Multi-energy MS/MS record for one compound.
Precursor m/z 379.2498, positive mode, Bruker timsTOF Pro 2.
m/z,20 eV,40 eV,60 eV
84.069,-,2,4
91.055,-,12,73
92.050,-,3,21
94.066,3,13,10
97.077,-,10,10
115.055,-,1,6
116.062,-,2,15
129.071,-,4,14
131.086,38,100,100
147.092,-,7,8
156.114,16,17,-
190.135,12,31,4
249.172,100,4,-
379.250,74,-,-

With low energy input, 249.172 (C13H21N4O+) is the prominent product ion; with high energy input, 131.086 (C10H11+) is.
What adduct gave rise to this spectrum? [M+H]+. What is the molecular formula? C23H30N4O. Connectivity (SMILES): CN(C(=O)CN1CCN(Cc2cccnc2)CC1)C1CCCc2ccccc21.
